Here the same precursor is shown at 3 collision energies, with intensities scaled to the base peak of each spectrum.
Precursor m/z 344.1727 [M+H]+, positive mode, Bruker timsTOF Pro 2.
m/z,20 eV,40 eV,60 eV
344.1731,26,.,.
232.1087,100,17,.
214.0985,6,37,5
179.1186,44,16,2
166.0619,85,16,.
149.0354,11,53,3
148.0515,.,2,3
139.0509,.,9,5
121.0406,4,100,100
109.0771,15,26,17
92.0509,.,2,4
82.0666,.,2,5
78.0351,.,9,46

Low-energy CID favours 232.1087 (C12H14N3O2+), whereas high-energy CID favours 121.0406 (C6H5N2O+).
Determine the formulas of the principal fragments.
232.1087 C12H14N3O2+, 214.0985 C12H12N3O+, 179.1186 C10H15N2O+, 166.0619 C7H8N3O2+, 149.0354 C7H5N2O2+, 121.0406 C6H5N2O+, 109.0771 C6H9N2+, 78.0351 C5H4N+
Proposed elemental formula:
C17H21N5O3
Which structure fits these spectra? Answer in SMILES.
CC(C)c1nc(C2(NC(=O)c3ccc(C(N)=O)cn3)CCCC2)no1
